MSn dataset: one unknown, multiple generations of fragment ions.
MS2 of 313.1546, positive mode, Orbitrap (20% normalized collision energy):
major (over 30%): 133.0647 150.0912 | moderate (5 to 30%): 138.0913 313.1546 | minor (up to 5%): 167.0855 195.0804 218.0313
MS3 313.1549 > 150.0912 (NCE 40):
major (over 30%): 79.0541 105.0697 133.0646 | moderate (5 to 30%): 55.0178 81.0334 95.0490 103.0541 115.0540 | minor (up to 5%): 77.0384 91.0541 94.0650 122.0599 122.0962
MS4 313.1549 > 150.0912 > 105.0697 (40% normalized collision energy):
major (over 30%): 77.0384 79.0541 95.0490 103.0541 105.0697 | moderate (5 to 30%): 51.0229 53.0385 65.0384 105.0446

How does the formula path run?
C18H21N2O3+ -(C9H9NO2)-> C9H12NO+ -(CH3NO)-> C8H9+
- which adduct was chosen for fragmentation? [M+H-H2O]+
- Which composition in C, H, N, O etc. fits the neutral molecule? C18H22N2O4
- Compound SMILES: CCOc1ccc(NC(=O)NCC2(O)CCCc3occc32)cc1
